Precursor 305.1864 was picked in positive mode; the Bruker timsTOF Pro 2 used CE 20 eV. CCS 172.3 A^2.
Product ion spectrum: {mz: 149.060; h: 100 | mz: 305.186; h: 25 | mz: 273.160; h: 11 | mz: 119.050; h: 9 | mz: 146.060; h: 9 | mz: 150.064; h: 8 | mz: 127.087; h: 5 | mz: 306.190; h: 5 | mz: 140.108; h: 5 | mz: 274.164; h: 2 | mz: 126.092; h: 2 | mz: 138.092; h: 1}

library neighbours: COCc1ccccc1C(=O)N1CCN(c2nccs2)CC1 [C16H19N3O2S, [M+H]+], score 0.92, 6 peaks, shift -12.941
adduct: [M+H]+
neutral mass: 304.1787
formula: C17H24N2O3
precursor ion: C17H25N2O3+
fragments: 273.160 C16H21N2O2+; 149.060 C9H9O2+; 146.060 C9H8NO+; 127.087 C6H11N2O+; 119.050 C8H7O+
groups: amide; methoxy; tertiary amine; benzene ring; morpholine
smiles: COCc1ccccc1C(=O)NCC1CN(C2CC2)CCO1
